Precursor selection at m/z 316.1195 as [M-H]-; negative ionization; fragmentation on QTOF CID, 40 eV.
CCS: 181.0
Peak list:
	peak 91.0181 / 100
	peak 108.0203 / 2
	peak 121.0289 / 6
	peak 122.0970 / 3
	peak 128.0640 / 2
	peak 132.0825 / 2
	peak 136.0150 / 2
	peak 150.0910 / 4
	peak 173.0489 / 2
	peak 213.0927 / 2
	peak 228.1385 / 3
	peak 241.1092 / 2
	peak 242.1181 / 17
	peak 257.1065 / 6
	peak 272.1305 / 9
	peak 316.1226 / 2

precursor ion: C17H18NO5-
fragments: 272.1305 C16H18NO3-; 257.1065 C15H15NO3-; 242.1181 C15H16NO2-; 121.0289 C7H5O2-; 91.0181 C6H3O-
neutral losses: CO2 (carbon dioxide) to 272.1305
formula: C17H19NO5
rdbe: 9
smiles: O=C(O)C1CCN(C(=O)c2cccc3c2OCO3)C2CCCC12
